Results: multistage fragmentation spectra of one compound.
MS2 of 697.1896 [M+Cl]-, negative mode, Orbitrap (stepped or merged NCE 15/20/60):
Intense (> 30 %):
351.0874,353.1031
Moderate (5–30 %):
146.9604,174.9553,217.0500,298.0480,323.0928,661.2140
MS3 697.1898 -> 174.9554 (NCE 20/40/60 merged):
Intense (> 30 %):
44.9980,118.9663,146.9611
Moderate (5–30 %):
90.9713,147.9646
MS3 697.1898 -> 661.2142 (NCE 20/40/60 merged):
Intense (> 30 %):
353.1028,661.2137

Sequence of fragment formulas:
C32H38ClO15- -(ClH)-> C32H37O15-
Elemental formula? C32H38O15
Substance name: Epimedoside A
Structure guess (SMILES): CC(C)=CCc1c(OC2OC(CO)C(O)C(O)C2O)cc(O)c2c(=O)c(OC3OC(C)C(O)C(O)C3O)c(-c3ccc(O)cc3)oc12
